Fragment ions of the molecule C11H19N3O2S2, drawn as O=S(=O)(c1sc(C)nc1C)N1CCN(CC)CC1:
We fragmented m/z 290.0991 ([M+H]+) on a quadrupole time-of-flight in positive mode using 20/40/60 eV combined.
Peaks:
      peak_mz    norm. int.
       70.065            63
       71.072            25
       72.080           547
       84.080            25
       98.084            43
       99.092           195
      111.092            40
      113.108           185
      114.115           121
      177.070           186
      290.100          1000
